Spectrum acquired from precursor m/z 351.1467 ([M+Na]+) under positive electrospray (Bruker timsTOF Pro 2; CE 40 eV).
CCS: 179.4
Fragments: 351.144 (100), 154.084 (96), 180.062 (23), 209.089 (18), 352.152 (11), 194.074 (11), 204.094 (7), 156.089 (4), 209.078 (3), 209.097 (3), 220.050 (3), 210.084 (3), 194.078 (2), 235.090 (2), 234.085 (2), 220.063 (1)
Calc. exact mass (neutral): 328.1569. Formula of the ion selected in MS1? C14H24N4NaO3S+. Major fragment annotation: 209.089 C8H14N2NaO3+, 180.062 C7H11NNaO3+, 156.089 C7H12N2O2+, 154.084 C6H13NNaO2+. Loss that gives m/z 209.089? C6H10N2S. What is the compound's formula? C14H24N4O3S. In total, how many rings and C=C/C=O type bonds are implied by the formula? 5. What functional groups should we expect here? alcohol, urea. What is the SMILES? CC(C)(C)c1nnc(CNC(=O)NCC2CCC(CO)O2)s1.
